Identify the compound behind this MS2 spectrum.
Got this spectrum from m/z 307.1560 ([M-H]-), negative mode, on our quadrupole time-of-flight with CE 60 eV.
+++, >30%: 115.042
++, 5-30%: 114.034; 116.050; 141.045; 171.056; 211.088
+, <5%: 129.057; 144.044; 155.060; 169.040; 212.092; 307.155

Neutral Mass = 308.1637
Precursor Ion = C18H19N4O-
Fragments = 211.088 C13H11N2O-, 171.056 C10H7N2O-, 169.040 C10H5N2O-, 141.045 C9H5N2-, 116.050 C8H6N-, 115.042 C8H5N-, 114.034 C8H4N-
Formula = C18H20N4O
Rdbe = 11
Groups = amide; benzene ring; indole; pyrrolidine; pyrazole
Name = 4-{3-[(1-methyl-1H-pyrazol-4-yl)methyl]pyrrolidine-1-carbonyl}-1H-indole
Smiles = Cn1cc(CC2CCN(C(=O)c3cccc4[nH]ccc34)C2)cn1
